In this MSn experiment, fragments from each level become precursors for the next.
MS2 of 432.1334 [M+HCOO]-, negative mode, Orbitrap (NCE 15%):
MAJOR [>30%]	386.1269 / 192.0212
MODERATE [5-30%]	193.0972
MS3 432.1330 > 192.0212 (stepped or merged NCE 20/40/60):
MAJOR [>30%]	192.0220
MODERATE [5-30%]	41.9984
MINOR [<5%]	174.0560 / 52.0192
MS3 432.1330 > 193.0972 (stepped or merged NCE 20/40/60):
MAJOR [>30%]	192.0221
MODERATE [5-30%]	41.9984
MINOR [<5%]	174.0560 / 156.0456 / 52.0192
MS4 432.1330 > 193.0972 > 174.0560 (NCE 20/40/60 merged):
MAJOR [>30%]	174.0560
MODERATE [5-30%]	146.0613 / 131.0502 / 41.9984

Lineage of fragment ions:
C21H23ClN3O5- -(C11H10ClNO3)-> C10H13N2O2- -(H5N)-> C10H8NO2-
1. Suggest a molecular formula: C20H22ClN3O3
2. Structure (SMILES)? c1ccccc1CN(CCO)C(=O)NC1CC(=O)N(c2ccc(Cl)cc2)C1
